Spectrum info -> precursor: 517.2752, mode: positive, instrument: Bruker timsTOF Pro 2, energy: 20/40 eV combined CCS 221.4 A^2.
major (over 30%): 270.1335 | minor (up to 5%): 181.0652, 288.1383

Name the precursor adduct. [2M+Na]+
Elemental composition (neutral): C12H17N5O
Which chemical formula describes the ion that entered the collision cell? C24H34N10NaO2+
Which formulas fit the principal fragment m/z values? 270.1335 C12H17N5NaO+
